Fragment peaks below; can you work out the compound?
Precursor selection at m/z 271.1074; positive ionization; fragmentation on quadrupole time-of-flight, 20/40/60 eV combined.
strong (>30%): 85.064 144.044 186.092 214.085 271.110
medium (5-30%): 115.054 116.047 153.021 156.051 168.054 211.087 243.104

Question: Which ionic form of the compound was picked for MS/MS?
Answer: [M+H]+
Question: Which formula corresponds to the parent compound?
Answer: C15H14N2O3
Question: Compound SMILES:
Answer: COC1(c2nc(-c3cc4ccccc4o3)no2)CCC1
Question: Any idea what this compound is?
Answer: 3-(1-benzofuran-2-yl)-5-(1-methoxycyclobutyl)-1,2,4-oxadiazole
